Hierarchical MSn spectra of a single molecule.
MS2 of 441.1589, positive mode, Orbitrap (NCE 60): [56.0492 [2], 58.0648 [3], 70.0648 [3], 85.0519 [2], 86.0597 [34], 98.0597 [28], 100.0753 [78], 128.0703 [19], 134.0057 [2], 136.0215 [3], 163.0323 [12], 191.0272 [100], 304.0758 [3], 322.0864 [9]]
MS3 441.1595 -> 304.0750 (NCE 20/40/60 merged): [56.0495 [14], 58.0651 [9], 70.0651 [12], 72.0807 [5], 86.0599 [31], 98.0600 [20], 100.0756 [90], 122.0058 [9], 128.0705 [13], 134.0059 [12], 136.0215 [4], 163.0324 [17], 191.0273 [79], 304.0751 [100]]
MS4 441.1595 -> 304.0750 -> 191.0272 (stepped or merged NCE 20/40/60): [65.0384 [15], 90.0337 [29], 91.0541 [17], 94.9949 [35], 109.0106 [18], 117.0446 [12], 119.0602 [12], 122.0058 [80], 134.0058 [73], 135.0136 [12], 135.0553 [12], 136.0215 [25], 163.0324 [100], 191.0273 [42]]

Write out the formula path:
C22H25N4O4S+ -(C8H11NO)-> C14H14N3O3S+ -(C5H7NO2)-> C9H7N2OS+
adduct: [M+H]+
formula: C22H24N4O4S
smiles: COc1ccc(C)cc1NC(=O)Cn1nc(C(=O)N2CCOCC2)cc1-c1cccs1
